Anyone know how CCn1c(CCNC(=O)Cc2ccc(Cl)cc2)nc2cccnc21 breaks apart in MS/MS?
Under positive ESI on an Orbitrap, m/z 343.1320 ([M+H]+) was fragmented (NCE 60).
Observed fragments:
125.015 7
134.071 5
146.071 100
162.103 9
174.103 66
